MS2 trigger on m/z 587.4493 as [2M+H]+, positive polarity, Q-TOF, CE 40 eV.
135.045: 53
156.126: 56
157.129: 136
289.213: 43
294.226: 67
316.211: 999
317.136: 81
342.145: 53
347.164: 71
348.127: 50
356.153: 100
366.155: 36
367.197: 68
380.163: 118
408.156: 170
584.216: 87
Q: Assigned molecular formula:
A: C15H27N5O
Q: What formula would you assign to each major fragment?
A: 156.126 C6H14N5+
Q: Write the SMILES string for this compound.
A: CC(C)N(CCc1nn[nH]n1)C(=O)C1CCCCCCC1
Q: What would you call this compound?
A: N-(propan-2-yl)-N-[2-(2H-1,2,3,4-tetrazol-5-yl)ethyl]cyclooctanecarboxamide
